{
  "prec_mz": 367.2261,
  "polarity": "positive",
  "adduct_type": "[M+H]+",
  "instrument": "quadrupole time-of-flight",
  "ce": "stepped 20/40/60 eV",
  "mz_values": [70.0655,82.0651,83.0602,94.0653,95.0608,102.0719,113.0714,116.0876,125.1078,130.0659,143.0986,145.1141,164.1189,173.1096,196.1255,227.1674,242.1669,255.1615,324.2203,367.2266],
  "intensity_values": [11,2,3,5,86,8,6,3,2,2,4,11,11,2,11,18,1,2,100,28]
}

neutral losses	CHNO (isocyanic acid) to 324.2203
formula	C17H27FN6O2
smiles	C1C(F)CC(CN(C)C(=O)C2CCCN2C(N)=O)N1Cc1nccn1C
